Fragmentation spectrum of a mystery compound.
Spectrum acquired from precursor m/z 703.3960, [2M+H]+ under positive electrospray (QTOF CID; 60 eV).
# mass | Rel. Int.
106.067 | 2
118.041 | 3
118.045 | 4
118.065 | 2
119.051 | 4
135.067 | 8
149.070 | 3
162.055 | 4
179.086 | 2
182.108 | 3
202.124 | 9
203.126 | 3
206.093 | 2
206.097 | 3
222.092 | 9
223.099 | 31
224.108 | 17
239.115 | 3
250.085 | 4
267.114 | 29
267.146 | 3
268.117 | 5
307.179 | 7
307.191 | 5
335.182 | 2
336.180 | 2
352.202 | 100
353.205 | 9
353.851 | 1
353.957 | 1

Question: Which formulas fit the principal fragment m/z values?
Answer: 352.202 C21H26N3O2+; 267.114 C16H15N2O2+; 224.108 C15H14NO+; 222.092 C15H12NO+; 202.124 C13H16NO+
Question: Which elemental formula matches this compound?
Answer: C21H25N3O2
Question: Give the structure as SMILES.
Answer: NC(=O)C(NC(=O)c1ccc(CN2CCCCC2)cc1)c1ccccc1
